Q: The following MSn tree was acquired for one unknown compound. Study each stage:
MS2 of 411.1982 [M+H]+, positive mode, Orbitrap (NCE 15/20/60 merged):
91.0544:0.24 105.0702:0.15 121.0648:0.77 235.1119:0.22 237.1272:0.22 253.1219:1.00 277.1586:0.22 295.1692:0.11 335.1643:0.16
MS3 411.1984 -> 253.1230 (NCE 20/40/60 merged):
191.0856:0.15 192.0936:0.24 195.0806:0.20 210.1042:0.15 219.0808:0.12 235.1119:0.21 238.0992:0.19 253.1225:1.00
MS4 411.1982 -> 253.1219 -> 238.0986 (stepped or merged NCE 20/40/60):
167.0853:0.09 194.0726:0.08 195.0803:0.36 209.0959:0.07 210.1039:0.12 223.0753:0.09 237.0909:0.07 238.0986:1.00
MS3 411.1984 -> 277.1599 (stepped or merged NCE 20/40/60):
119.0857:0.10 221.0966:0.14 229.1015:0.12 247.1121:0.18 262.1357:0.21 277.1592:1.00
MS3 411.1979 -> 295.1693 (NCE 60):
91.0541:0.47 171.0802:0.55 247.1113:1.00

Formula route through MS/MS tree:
C22H29F2O5+ -(C8H11FO2)-> C14H18FO3+
C22H29F2O5+ -(C5H12F2O3)-> C17H17O2+ -(CH3)-> C16H14O2+
C22H29F2O5+ -(C5H7FO3)-> C17H22FO2+
Formula	C22H28F2O5
Smiles	C1=CC(=O)C=C2C(F)CC3C4CC(C)C(O)(C(=O)CO)C4(C)CC(O)C3(F)C12C
